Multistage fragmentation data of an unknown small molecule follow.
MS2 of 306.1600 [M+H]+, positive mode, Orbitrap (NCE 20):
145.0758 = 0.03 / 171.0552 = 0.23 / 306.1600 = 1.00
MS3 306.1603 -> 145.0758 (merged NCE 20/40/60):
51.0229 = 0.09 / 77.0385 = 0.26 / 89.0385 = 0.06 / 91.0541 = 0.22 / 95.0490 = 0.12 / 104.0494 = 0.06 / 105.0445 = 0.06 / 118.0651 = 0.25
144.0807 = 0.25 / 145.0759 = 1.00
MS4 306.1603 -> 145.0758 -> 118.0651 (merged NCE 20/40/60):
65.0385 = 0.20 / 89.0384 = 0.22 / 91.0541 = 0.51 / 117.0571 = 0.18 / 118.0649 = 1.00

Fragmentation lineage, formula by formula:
C19H20N3O+ -(C10H11NO)-> C9H9N2+ -(CHN)-> C8H8N+
FORMULA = C19H19N3O
SMILES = CCc1cccc(C)c1NC(=O)c1ccc(-n2cccn2)cc1
